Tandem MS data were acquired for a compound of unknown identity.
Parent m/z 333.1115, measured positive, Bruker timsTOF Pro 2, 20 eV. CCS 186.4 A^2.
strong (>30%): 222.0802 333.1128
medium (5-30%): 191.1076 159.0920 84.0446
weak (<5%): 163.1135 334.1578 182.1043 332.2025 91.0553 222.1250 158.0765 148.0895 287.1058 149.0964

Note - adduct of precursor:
[M+H]+
Anyone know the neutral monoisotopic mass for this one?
332.1040
Which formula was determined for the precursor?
C16H18ClN4O2+
What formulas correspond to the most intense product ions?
222.0802 C11H13ClN3+, 159.0920 C10H11N2+, 84.0446 C4H6NO+
Name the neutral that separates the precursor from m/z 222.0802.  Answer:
C5H5NO2
Which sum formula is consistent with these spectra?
C16H17ClN4O2
Note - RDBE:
10
Which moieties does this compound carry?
amide; lactam; aniline nitrogen; nitrile; benzene ring; piperazine; aryl chloride
Which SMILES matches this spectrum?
N#Cc1ccc(N2CCN(C(=O)C3CCC(=O)N3)CC2)c(Cl)c1
